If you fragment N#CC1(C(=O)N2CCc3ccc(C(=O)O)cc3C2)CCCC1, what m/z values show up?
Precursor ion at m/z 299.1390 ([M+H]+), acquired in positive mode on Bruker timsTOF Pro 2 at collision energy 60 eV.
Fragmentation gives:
185.0713; 4
158.0613; 4
145.0517; 2
143.0512; 4
142.0655; 36
142.0524; 7
141.0574; 3
140.0499; 13
131.0494; 10
130.0651; 32
117.0699; 14
115.0545; 100
105.0701; 10
103.0542; 39
94.0657; 6
91.0544; 16
89.0383; 4
79.0542; 8
77.0388; 20
67.0547; 15
Ion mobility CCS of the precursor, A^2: 173.0
